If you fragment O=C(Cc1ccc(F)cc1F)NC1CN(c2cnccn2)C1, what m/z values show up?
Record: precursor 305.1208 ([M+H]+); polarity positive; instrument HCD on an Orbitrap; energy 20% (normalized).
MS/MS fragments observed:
{108.056, 5} [C5H6N3+] / {134.071, 85} [C7H8N3+] / {151.098, 7} [C7H11N4+] / {152.082, 2} / {305.121, 100} [C15H15F2N4O+]
